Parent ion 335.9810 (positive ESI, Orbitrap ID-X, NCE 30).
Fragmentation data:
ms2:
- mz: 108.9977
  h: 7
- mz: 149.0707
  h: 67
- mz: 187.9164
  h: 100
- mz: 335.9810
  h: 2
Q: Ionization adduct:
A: [M+H]+
Q: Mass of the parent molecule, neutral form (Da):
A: 334.9728
Q: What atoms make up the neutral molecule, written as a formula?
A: C13H10BrN3OS
Q: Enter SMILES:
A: c1(C=Nn2c(C)cc(C)c(C#N)c2=O)ccc(Br)s1
